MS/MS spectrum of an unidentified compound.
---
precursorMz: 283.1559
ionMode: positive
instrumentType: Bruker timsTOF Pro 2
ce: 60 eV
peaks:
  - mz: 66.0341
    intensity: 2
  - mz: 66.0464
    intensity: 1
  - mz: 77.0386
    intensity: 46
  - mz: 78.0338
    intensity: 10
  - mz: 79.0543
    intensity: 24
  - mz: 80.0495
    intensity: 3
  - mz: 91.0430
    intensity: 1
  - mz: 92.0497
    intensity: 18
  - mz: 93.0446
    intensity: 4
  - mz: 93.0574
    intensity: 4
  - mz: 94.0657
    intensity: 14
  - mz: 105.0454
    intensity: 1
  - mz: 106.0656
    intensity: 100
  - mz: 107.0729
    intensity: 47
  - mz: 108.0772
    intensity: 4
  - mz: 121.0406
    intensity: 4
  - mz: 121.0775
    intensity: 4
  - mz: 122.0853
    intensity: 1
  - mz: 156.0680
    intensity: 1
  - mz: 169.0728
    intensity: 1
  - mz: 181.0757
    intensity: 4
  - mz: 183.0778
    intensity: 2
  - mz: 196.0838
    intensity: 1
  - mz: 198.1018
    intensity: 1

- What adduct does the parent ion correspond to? [M+H]+
- Monoisotopic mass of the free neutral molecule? 282.1481
- Parent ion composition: C16H19N4O+
- Annotate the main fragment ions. 107.0729 C7H9N+; 106.0656 C7H8N+; 77.0386 C6H5+
- m/z 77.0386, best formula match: C6H5+
- Loss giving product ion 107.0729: C9H10N3O
- what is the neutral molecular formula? C16H18N4O
- Hydrogen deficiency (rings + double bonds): 10
- What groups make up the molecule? amide, aniline nitrogen, pyridine
- Suggested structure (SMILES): C=CCNC(=O)c1ccc(NCc2ccc(C)nc2)nc1
- Proposed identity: 6-{[(6-methylpyridin-3-yl)methyl]amino}-N-(prop-2-en-1-yl)pyridine-3-carboxamide
